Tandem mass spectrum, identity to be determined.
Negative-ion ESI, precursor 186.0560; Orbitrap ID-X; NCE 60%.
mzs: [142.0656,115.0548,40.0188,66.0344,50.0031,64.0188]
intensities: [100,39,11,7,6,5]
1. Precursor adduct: [M-H]-
2. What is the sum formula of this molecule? C11H9NO2
3. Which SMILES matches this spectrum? O=C(O)c1[nH]ccc1-c1ccccc1
4. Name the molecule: 3-Phenyl-1H-pyrrole-2-carboxylic acid
